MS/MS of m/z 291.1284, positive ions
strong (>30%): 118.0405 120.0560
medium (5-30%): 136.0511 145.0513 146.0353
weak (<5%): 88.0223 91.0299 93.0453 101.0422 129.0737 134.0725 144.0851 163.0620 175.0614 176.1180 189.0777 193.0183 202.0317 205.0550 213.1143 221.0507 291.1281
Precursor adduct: [M+H]+
Based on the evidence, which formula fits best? C14H18N4OS
Assigned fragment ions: 189.0777 C9H9N4O+, 146.0353 C7H4N3O+, 145.0513 C7H5N4+, 120.0560 C6H6N3+, 118.0405 C6H4N3+
Give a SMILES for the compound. CC(C)C1CN(C(=O)c2nccn3ccnc23)CCS1
Which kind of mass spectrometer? Bruker timsTOF Pro 2
Collision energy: 40 eV
